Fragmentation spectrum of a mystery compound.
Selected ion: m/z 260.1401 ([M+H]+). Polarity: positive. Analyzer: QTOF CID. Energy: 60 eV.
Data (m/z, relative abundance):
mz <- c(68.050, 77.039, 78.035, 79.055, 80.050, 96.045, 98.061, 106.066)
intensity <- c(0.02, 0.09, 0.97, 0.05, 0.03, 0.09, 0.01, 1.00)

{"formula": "C14H17N3O2", "smiles": "Cc1nc(C)c(C(=O)N(C)C(C)c2ccccn2)o1"}
